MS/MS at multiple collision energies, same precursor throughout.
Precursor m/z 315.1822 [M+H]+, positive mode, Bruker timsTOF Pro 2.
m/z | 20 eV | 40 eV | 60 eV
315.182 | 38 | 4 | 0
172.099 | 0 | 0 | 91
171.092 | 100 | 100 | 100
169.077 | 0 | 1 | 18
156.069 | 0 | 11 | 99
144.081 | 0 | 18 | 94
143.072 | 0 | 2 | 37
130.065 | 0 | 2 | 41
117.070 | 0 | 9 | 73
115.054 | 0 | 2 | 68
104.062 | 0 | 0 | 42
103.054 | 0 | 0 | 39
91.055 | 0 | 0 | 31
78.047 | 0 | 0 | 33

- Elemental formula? C17H22N4O2
- Propose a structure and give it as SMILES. COC1CC(C(N)=O)N(Cc2ccc(-n3ccnc3)cc2C)C1
